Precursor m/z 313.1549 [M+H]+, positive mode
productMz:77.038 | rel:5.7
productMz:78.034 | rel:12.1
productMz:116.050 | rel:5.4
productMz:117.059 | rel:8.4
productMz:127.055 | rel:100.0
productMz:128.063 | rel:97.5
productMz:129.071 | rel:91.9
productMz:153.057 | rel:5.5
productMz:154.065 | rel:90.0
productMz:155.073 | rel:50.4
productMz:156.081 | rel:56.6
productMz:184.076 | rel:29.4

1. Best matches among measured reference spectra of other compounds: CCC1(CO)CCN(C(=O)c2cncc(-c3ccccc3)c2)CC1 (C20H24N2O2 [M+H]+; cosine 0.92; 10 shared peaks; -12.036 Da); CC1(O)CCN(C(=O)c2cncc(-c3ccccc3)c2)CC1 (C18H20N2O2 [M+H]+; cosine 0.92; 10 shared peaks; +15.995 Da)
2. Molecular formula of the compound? C18H20N2O3
3. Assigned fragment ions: 184.076 C12H10NO+, 156.081 C11H10N+, 155.073 C11H9N+, 154.065 C11H8N+, 153.057 C11H7N+, 78.034 C5H4N+, 77.038 C6H5+
4. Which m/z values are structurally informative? 77.038 = phenyl
5. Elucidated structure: C1C(CO)OCC(C)N1C(=O)c1cncc(-c2ccccc2)c1
6. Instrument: Bruker timsTOF Pro 2
7. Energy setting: 60 eV
8. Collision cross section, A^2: 178.0
